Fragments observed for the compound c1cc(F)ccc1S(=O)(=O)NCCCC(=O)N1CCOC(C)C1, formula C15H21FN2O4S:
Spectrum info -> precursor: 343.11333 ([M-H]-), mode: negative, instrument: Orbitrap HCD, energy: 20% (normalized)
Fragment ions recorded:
158.99155 ... 37
174.00262 ... 4 "C6H5FNO2S-"
242.02863 ... 25
343.11276 ... 100 "C15H20FN2O4S-"
